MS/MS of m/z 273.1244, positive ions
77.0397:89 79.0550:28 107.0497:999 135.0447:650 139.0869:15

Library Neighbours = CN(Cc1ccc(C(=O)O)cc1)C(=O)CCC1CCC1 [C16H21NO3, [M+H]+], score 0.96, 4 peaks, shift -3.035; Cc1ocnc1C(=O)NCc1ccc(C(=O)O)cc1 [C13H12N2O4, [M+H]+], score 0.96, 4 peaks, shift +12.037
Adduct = [M+H]+
Candidate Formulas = C7H18ClFN6O2 (+2.7 ppm), C15H16N2O3 (+3.8 ppm), C7H20N4O5S (+6.2 ppm), C9H17N6O2P (+7.6 ppm), C10H14F2N6O (-9.5 ppm); 27 CHNOPSFCl formulas within 10 ppm
Formula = C15H16N2O3
Fragments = 135.0447 C8H7O2+; 107.0497 C7H7O+; 77.0397 C6H5+
Diagnostic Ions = 77.0397 = phenyl
Smiles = CC(C)c1cc(=O)n(Cc2ccc(C(=O)O)cc2)cn1
Instrument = Bruker timsTOF Pro 2
Collision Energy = 40 eV
